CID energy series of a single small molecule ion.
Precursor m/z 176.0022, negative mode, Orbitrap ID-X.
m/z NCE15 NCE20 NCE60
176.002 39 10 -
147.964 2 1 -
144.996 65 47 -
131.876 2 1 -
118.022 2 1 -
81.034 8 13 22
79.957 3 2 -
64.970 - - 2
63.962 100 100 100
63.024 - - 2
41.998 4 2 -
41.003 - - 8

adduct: [M-H]-
formula: C5H7NO4S
name: Cimlanod
smiles: Cc1ccc(S(=O)(=O)NO)o1
